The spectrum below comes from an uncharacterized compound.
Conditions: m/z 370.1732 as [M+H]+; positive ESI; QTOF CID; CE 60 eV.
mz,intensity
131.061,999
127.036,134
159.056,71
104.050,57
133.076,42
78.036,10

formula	C21H21F2N3O
smiles	O=C(Cc1c[nH]c2ncccc12)N(Cc1c(F)cccc1F)C1CCCC1
